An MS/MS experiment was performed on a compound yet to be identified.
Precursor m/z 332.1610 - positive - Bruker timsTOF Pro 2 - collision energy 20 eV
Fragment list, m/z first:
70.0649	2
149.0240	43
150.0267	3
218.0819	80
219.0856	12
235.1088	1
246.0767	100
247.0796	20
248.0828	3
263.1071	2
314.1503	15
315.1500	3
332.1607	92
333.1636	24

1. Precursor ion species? [M+H]+
2. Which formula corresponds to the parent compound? C17H21N3O4
3. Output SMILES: O=C(NC1CCNC1)C1CCCN1C(=O)c1ccc2c(c1)OCO2
